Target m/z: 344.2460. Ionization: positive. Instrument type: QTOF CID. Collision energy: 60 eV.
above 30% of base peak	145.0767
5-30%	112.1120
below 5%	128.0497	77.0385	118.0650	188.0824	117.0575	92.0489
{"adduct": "[M+H]+", "neutral_mass": "343.2372", "formula": "C19H29N5O", "fragments": "145.0767 C9H9N2+; 128.0497 C9H6N+; 118.0650 C8H8N+; 112.1120 C7H14N+; 77.0385 C6H5+", "diagnostic_ions": "77.0385 = phenyl", "groups": "tertiary amine, urea, benzene ring, piperidine, imidazole", "name": "4-[2-(dimethylamino)ethyl]-N-[(1-methyl-1H-1,3-benzodiazol-2-yl)methyl]piperidine-1-carboxamide", "smiles": "CN(C)CCC1CCN(C(=O)NCc2nc3ccccc3n2C)CC1"}
